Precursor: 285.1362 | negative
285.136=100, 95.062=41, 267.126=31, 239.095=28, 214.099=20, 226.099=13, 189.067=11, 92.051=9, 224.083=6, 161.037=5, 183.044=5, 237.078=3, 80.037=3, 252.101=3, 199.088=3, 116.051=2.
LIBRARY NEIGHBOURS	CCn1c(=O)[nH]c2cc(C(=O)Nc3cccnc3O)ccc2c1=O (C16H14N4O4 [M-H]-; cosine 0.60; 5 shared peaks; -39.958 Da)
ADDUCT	[M-H]-
NEUTRAL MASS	286.1430
FORMULA	C15H18N4O2
GROUPS	amide; benzene ring; pyrazole
SMILES	CCNC(=O)c1ccccc1NC(=O)c1cnn(C)c1C
INSTRUMENT	Bruker timsTOF Pro 2
COLLISION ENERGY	stepped 20/40/60 eV
CCS	170.1
